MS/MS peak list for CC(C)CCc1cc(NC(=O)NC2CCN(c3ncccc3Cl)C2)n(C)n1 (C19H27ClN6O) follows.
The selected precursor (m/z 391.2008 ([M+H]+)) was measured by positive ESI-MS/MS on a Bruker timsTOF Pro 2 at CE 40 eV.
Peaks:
194.130 100
198.080 16 C9H13ClN3+
181.052 12 C9H10ClN2+
124.055 2
124.051 2 C5H6N3O+
